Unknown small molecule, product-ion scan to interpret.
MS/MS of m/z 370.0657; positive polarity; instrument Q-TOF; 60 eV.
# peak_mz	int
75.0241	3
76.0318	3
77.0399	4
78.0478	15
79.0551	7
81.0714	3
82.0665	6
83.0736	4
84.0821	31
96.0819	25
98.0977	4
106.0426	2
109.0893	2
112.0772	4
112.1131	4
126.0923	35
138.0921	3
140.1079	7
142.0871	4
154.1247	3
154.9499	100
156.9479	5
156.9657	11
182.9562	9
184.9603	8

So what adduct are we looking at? [M+H]+. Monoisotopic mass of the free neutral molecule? 369.0576. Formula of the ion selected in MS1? C16H21BrNO4+. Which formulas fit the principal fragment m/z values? 154.9499 C6H4Br+; 126.0923 C7H12NO+; 84.0821 C5H10N+. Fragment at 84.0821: C5H10N+. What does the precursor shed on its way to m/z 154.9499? C10H17NO4. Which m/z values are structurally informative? 84.0821 = tetrahydropyridinium (piperidine type), 77.0399 = phenyl. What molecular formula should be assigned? C16H20BrNO4. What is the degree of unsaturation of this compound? 7. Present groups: carboxylic acid; amide; benzene ring; piperidine; aryl bromide. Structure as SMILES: O=C(O)CCC1CCCN(C(=O)COc2ccc(Br)cc2)C1.
